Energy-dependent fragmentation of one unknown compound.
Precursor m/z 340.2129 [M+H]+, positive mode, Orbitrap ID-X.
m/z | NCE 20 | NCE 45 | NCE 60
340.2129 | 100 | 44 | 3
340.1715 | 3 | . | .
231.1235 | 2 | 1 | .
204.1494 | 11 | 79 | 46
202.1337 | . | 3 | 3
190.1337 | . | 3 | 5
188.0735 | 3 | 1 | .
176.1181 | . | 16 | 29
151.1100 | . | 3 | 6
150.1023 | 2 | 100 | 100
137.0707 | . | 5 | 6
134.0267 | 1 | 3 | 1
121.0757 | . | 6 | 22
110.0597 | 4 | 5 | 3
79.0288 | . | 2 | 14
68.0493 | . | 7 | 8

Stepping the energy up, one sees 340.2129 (C19H26N5O+) lose its lead to 150.1023 (C8H12N3+).
Question: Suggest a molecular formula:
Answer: C19H25N5O
Question: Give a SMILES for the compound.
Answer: CC(C)c1nccc(N2CCC(COc3ccc(C4CC4)nn3)C2)n1
